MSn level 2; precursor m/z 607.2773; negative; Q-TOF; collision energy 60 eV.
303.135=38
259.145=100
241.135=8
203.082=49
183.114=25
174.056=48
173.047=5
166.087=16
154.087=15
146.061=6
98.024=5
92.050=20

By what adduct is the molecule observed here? [2M-H]-. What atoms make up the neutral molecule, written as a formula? C16H20N2O4. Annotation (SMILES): CC(C)CN1CC(C(=O)Nc2cccc(C(=O)O)c2)CC1=O. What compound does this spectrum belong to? 3-[1-(2-methylpropyl)-5-oxopyrrolidine-3-amido]benzoic acid.
